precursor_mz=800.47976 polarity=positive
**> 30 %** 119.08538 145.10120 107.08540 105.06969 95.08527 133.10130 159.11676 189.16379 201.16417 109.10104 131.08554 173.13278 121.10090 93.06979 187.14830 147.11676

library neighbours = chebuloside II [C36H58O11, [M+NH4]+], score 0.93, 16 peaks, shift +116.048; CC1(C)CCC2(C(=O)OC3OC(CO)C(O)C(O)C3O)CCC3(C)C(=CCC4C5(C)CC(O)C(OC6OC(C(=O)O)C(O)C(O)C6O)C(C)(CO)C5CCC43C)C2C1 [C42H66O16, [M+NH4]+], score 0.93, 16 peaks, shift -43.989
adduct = [M+NH4]+
formula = C41H66O14
fragments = 189.16379 C14H21+; 159.11676 C12H15+; 145.10120 C11H13+; 133.10130 C10H13+; 119.08538 C9H11+; 107.08540 C8H11+; 105.06969 C8H9+; 95.08527 C7H11+
class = Prenol lipids / Terpene glycosides
np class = Terpenoids; Triterpenoids; Oleanane triterpenoids
smiles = CC1(C)CCC2(C(=O)OC3OC(CO)C(O)C(O)C3O)CCC3(C)C(=CCC4C5(C)CC(O)C(OC6OCC(O)C(O)C6O)C(C)(CO)C5CCC43C)C2C1
name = 3-Ara-28-Glc-Bayogenin
main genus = Medicago
instrument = Orbitrap ID-X
collision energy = NCE 60%
